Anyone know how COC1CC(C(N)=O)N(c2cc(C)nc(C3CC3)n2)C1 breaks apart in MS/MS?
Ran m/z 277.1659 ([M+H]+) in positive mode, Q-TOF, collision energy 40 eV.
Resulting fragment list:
> 30 %: 277.167 [C14H21N4O2+],200.119 [C12H14N3+],175.110,174.103 [C10H12N3+],160.088 [C9H10N3+]. 5–30 %: 232.146 [C13H18N3O+],202.135 [C12H16N3+],191.106,162.103 [C9H12N3+],134.085 [C8H10N2+],133.077 [C8H9N2+],92.050.
CCS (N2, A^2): 164.9
